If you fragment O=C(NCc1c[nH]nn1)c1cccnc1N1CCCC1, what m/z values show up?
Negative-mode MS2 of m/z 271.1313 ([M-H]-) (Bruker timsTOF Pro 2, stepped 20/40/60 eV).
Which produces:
mass/charge	norm. int.	Annotation
68.0256	0.100	C2H2N3-
98.0367	0.072
190.0987	0.971	C10H12N3O-
271.1317	1.000	C13H15N6O-
CCS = 164.7
